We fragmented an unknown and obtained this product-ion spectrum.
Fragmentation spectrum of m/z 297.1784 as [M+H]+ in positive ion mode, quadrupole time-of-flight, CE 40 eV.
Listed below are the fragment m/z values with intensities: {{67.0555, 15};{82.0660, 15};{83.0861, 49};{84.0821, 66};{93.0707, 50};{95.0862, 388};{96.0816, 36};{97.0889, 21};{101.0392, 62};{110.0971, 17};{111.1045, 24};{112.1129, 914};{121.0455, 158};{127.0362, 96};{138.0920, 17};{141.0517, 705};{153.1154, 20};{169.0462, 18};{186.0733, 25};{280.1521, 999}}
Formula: C16H22F2N2O
Groups: amide; primary amine; benzene ring; piperidine; aryl fluoride
Smiles: C(N)C1C(C)CCCN1C(=O)CCc1cc(F)ccc1F
